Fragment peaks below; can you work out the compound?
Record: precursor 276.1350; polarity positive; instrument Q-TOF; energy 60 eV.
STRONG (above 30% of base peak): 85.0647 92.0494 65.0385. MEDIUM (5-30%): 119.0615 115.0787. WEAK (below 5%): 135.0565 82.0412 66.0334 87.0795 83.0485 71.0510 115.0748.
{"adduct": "[M+H]+", "neutral_mass": "275.1270", "precursor_ion": "C14H18N3O3+", "formula": "C14H17N3O3", "groups": "methoxy; pyridine", "smiles": "COC1(c2nc(-c3cccc(C)n3)no2)CCOCC1"}
